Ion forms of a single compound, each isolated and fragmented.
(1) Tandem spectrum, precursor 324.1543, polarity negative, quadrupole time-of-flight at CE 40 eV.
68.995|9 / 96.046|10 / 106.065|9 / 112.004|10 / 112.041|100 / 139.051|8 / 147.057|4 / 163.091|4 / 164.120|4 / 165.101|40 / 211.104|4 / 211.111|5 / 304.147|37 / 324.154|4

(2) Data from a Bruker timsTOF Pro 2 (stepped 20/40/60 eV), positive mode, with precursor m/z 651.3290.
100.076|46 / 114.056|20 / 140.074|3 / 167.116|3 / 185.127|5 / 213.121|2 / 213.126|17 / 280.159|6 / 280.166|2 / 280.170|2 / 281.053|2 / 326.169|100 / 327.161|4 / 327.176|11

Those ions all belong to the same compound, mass 325.1616 from 324.1543 as [M-H]-, 325.1609 from 651.3290 as [2M+H]+.
Molecular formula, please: C13H22F3N3O3. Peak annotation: from the [2M+H]+ precursor, 326.169 C13H23F3N3O3+, 185.127 C7H16F3N2+, 114.056 C5H8NO2+, 100.076 C5H10NO+. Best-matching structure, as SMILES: CCN(CCN(C)CC(F)(F)F)C(=O)C1CCC(C(=O)O)N1.
